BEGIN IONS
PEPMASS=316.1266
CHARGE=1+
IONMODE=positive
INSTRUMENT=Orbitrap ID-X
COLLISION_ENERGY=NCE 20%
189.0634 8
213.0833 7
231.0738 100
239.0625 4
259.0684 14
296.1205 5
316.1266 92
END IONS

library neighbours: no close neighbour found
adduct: [M+H]+
formula: C14H16F3N3O2
precursor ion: C14H17F3N3O2+
fragments: 259.0684 C11H10F3N2O2+; 231.0738 C10H10F3N2O+; 189.0634 C8H8F3N2+
smiles: O=C(NC1CC1)C1CN(c2ncccc2C(F)(F)F)CCO1
name: N-cyclopropyl-4-[3-(trifluoromethyl)pyridin-2-yl]morpholine-2-carboxamide
